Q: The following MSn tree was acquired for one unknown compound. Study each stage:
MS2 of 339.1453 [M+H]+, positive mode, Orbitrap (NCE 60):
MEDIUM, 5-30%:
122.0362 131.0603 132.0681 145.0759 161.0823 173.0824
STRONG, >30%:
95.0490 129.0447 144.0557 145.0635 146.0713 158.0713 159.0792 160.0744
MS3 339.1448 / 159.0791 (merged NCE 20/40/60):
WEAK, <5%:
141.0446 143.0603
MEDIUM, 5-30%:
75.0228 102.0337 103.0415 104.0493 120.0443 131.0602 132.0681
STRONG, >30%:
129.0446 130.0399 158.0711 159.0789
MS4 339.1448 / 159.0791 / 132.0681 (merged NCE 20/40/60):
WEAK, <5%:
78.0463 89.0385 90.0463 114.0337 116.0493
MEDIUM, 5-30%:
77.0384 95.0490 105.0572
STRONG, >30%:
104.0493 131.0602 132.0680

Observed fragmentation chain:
C18H19N4O3+, minus C9H10NO3 gives C9H9N3+, minus CHN gives C8H8N2+
Formula	C18H18N4O3
Smiles	O(CC)c1ccccc1OCC(=O)NN=C1N=C(N)c2ccccc21
